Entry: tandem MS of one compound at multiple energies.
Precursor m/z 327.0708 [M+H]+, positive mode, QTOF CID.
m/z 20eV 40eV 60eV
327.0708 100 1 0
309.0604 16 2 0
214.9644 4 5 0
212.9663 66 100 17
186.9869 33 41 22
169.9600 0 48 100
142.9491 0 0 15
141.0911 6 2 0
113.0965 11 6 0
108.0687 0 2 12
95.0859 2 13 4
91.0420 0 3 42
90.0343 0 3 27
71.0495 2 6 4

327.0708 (C14H20BrN2O2+) dominates at low energy and 169.9600 (C6H5BrN+) at high energy.
Major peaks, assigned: 309.0604 C14H18BrN2O+; 212.9663 C7H6BrN2O+; 186.9869 C6H8BrN2+; 169.9600 C6H5BrN+; 113.0965 C7H13O+; 108.0687 C6H8N2+; 95.0859 C7H11+; 91.0420 C6H5N+
What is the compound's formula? C14H19BrN2O2
SMILES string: CCC1OCCCC1C(=O)Nc1ncc(Br)cc1C
